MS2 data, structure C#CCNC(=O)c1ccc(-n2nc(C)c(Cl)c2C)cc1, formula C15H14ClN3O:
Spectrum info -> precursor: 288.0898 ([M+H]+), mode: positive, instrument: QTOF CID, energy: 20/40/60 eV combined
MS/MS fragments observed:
128.0499/3
130.0657/9
155.0615/4
164.0267/9
169.0779/3
171.0919/3
205.0532/3
206.0611/9
207.0684/9
232.0639/4
233.0485/6
288.0905/100
